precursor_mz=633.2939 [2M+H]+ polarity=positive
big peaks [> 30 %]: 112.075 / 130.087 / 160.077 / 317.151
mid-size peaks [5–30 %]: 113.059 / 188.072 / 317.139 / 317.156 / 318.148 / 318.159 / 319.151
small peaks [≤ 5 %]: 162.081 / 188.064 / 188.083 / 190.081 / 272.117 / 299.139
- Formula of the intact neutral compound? C17H20N2O4
- Major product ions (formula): 317.151 C17H21N2O4+; 188.072 C11H10NO2+; 160.077 C10H10NO+; 130.087 C6H12NO2+; 112.075 C6H10NO+
- Unsaturation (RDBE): 9
- Substructures: carboxylic acid; amide; methoxy; benzene ring; indole
- Resolved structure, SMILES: C1C(CC(=O)O)CC1NC(=O)Cc1c[nH]c2ccc(OC)cc12
- Instrument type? Bruker timsTOF Pro 2
- Collision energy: 40 eV
- CCS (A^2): 249.9
